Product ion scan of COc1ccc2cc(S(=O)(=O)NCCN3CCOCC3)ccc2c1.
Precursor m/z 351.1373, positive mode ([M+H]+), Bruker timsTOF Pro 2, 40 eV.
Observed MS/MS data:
strong (>30%): 173.0604 157.0653 [C11H9O+] 114.0917 [C6H12NO+]
medium (5-30%): 264.0694 [C13H14NO3S+] 221.0274 [C11H9O3S+] 142.0420 [C10H6O+] 100.0765 [C5H10NO+]
weak (<5%): 145.0651 [C10H9O+] 112.0767 [C6H10NO+] 84.0816 [C5H10N+] 70.0656 [C4H8N+]
